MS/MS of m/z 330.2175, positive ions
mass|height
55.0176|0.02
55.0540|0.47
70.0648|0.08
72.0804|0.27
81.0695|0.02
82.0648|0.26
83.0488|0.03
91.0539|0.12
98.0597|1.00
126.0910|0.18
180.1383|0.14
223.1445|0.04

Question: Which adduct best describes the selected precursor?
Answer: [M+H]+
Question: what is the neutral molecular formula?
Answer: C19H27N3O2
Question: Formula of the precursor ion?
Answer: C19H28N3O2+
Question: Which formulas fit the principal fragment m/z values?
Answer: 98.0597 C5H8NO+; 72.0804 C4H10N+; 55.0540 C4H7+
Question: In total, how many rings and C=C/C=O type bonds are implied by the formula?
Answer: 8
Question: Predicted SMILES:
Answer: O=C(CC1CCN(C(=O)NCc2ccccc2)CC1)N1CCCC1
Question: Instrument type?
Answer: Orbitrap ID-X
Question: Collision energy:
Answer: 60% (normalized)
